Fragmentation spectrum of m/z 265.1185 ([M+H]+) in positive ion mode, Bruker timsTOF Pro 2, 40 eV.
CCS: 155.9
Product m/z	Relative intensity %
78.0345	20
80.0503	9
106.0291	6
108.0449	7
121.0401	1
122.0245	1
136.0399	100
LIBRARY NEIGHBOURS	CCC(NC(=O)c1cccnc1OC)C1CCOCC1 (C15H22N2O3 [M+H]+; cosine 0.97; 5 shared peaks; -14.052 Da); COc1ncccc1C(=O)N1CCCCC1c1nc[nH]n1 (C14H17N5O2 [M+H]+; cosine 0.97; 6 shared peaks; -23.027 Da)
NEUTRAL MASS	264.1110
FORMULA	C13H16N2O4
SMILES	COc1ncccc1C(=O)NC1CCC(C(=O)O)C1
